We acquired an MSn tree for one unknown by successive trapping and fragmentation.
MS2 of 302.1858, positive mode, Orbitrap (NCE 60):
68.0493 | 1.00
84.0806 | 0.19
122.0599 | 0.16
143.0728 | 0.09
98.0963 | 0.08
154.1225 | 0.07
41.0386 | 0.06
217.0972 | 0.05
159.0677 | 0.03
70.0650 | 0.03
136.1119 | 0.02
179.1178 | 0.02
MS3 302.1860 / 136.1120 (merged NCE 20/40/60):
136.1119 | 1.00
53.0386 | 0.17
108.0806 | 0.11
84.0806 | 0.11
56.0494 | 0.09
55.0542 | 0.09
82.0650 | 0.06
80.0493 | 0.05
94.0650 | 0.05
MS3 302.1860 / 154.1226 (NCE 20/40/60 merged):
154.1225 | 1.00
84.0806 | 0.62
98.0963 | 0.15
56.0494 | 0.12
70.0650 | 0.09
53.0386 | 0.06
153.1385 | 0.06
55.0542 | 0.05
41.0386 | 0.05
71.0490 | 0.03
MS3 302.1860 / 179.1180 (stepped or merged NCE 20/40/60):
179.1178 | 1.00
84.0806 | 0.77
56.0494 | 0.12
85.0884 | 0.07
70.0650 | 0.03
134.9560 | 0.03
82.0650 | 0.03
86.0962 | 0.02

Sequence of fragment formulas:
C17H24N3O2+, minus C8H10N2O2 gives C9H14N+
C17H24N3O2+, minus C7H9NO gives C10H15N2O+
1. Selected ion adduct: [M+H]+
2. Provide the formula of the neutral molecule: C17H23N3O2
3. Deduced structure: COc1ccc(NC(=O)NCC#CCN2CCCCC2)cc1
